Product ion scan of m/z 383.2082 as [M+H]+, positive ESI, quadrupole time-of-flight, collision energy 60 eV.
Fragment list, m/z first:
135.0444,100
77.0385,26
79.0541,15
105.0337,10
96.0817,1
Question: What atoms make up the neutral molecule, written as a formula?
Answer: C21H26N4O3
Question: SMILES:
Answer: CC(=O)N(Cc1cncnc1)C1CCCN(Cc2cccc3c2OCO3)CC1
